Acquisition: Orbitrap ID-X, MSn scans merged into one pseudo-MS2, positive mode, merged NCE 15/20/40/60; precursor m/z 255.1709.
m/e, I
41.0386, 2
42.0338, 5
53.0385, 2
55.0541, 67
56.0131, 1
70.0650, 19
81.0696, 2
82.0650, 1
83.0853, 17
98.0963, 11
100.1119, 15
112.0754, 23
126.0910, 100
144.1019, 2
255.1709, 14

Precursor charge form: [M+H]+
Looking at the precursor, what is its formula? C13H23N2O3+
Which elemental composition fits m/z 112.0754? C6H10NO+
Precursor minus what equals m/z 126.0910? C6H11NO2
Molecular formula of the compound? C13H22N2O3
Degrees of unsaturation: 4
Functional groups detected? carboxylic acid, urea, piperidine
Structure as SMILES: CC1CCCCN1C(=O)N(CCC(=O)O)C1CC1
